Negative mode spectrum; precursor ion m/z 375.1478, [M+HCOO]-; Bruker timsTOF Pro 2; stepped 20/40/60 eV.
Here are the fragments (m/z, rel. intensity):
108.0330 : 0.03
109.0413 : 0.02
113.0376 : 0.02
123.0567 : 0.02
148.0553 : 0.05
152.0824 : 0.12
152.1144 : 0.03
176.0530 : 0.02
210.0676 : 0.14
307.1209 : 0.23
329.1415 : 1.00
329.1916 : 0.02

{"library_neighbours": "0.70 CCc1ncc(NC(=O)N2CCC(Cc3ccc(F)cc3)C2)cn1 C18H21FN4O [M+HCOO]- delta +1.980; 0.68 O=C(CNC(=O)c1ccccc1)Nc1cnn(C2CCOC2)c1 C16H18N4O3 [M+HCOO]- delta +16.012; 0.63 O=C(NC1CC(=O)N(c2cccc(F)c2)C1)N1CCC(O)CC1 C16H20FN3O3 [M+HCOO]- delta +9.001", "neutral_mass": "330.1492", "formula": "C17H19FN4O2", "neutral_losses": "CH2O2 (formic acid from the adduct) to 329.1415", "smiles": "Cn1nc(O)c2c1CN(C(=O)NC1CCc3c(F)cccc31)CC2"}
